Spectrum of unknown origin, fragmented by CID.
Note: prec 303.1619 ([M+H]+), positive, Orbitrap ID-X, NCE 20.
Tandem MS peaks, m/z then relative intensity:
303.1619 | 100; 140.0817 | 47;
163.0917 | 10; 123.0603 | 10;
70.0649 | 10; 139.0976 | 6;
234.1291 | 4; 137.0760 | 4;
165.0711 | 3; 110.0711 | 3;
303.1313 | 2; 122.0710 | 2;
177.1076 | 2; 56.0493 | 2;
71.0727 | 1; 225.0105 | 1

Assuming [M+H]+, subtracting the adduct gives 303.1619 - 1.0073 = 302.1546 Da for the neutral.
Mass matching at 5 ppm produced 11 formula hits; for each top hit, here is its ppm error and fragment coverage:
C16H19FN4O +1.1 ppm, 99%
C13H20F2N4O2 -2.7 ppm, 94%
C14H24FN2O2P -4.4 ppm, 39%
C15H24ClFN2O -5.0 ppm, 30%
Fragment-based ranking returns C16H19FN4O; error = +1.1 ppm, RDBE = 9.
The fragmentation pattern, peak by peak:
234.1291 C14H17FNO+, loss of C2H3N3
139.0976 C6H11N4+, loss of C10H9FO
137.0760 C9H10F+, loss of C7H10N4O
123.0603 C8H8F+, loss of C8H12N4O
70.0649 C4H8N+, loss of C12H12FN3O
Compound: Cc1cc(CCC(=O)N2CC(Cn3ccnn3)C2)ccc1F; Formula: C16H19FN4O
